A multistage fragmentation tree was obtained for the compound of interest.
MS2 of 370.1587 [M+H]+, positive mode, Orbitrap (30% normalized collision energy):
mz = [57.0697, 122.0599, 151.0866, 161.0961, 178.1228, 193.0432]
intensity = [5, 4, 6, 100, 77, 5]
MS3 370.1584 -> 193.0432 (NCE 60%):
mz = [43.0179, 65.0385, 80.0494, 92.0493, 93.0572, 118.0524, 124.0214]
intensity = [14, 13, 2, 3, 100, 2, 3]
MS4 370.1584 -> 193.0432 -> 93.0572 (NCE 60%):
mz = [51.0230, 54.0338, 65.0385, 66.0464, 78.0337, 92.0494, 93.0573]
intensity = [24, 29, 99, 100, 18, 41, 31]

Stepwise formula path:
C20H24N3O2S+ -(C11H15NO)-> C9H9N2OS+ -(C3H2NOS)-> C6H7N+
1. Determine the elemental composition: C20H23N3O2S
2. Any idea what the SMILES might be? CC(=O)Nc1ccc(NC(=S)NC(=O)c2ccc(C(C)(C)C)cc2)cc1
3. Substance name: Tenovin-1
